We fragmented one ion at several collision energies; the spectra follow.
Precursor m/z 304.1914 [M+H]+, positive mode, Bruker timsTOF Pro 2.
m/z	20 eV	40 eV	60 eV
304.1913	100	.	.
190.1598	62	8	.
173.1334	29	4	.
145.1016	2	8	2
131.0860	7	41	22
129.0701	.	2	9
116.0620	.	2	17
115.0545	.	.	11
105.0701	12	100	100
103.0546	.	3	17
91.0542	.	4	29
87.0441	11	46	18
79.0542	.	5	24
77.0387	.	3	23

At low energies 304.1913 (C18H26NO3+) dominates the spectrum; 105.0701 (C8H9+) does so at high energies.
- Main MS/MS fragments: 190.1598 C13H20N+; 173.1334 C13H17+; 131.0860 C10H11+; 116.0620 C9H8+; 115.0545 C9H7+; 105.0701 C8H9+; 103.0546 C8H7+; 91.0542 C7H7+
- State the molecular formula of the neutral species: C18H25NO3
- Top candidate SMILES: Cc1cccc(C2CCCCCN2C(=O)C2COCCO2)c1
